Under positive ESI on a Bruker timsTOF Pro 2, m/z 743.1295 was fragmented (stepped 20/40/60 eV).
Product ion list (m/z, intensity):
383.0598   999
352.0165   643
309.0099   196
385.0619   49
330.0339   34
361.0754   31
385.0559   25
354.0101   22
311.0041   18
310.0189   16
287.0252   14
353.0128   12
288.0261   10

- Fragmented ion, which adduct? [2M+Na]+
- Elemental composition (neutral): C16H13FN4O3S
